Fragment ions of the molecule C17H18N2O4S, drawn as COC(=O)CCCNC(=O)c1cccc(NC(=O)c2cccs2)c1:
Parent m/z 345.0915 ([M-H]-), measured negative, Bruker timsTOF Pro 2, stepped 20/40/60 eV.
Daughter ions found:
82.030 2
82.997 34
84.046 4
118.030 13
185.071 6
201.067 15
229.062 100
261.088 19
313.066 6
345.092 62
Ion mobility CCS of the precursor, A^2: 185.2
